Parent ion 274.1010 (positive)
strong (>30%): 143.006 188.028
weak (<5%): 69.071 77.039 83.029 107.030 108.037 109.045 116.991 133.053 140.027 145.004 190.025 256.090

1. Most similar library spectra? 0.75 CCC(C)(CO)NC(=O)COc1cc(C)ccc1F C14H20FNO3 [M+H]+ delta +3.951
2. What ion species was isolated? [M+H]+
3. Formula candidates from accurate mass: C9H18F2NO4P (-1.6 ppm), C13H17ClFNO2 (+2.0 ppm), C12H17FNO3P (+2.6 ppm); 27 CHNOPSFCl formulas within 10 ppm
4. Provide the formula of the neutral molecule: C13H17ClFNO2
5. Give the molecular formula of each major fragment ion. 188.028 C8H8ClFNO+; 143.006 C7H5ClF+; 107.030 C7H4F+
6. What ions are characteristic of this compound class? 109.045 = fluorobenzyl
7. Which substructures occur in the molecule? amide; alcohol; benzene ring; aryl fluoride; aryl chloride
8. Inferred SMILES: C(O)CC(C)(C)NC(=O)Cc1c(F)cccc1Cl
9. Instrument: Bruker timsTOF Pro 2
10. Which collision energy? 20/40/60 eV combined
11. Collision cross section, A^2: 156.4
